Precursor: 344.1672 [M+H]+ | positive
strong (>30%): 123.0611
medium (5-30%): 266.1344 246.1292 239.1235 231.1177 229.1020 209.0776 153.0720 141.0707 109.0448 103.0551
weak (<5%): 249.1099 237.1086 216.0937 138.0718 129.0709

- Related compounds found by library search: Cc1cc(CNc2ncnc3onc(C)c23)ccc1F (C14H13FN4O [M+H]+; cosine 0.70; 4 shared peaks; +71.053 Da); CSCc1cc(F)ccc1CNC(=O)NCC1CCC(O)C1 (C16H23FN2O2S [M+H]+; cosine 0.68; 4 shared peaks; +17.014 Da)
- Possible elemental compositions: C14H30ClNO4S (+4.4 ppm), C20H22FNO3 (+4.5 ppm), C17H27Cl2N3 (+5.0 ppm), C10H20F3N7O3 (+5.7 ppm); 45 CHNOPSFCl formulas within 10 ppm
- Give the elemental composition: C20H22FNO3
- Fragment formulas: 266.1344 C18H17FN+, 153.0720 C9H10FO+, 123.0611 C8H8F+
- Diagnostic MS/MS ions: 109.0448 = fluorobenzyl
- RDBE: 10
- Output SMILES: COCc1cc(CNC(=O)C2(O)CCc3ccccc3C2)ccc1F
- MS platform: Bruker timsTOF Pro 2
- Energy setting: 40 eV
